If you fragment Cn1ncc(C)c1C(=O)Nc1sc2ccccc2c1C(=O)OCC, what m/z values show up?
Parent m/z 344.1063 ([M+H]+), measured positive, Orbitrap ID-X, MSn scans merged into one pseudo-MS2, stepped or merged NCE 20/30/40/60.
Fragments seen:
M/Z I(rel)
44.9793 2
51.0229 3
75.0228 5
102.0337 4
120.0443 2
123.0551 11
130.0399 6
146.0058 64
201.9957 100
298.0646 83
344.1065 5
